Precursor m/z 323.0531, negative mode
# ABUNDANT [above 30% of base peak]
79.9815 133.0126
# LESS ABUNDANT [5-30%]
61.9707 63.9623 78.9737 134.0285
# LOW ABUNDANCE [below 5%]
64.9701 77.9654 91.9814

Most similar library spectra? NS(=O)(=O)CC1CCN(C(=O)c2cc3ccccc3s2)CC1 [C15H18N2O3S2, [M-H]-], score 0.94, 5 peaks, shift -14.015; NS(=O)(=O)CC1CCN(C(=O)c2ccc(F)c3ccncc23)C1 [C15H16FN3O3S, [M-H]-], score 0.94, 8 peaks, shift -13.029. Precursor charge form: [M-H]-. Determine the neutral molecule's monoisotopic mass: 324.0602. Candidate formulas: C10H13FN2O9 (-0.4 ppm), C14H16N2O3S2 (+0.4 ppm), C14H13F5OS (-1.1 ppm), C25H8O (+8.8 ppm), C17H9F5O (+9.3 ppm); 96 CHNOPSFCl formulas within 10 ppm. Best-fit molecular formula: C14H16N2O3S2. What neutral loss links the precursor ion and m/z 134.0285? C10H7NOS. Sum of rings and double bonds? 8. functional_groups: amide, sulfonamide, benzene ring, pyrrolidine, thiophene. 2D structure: c1ccc2cc(C(=O)N3CCC(CS(N)(=O)=O)C3)sc2c1. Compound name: [1-(1-benzothiophene-2-carbonyl)pyrrolidin-3-yl]methanesulfonamide. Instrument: Bruker timsTOF Pro 2. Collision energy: 40 eV. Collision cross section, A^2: 177.9.
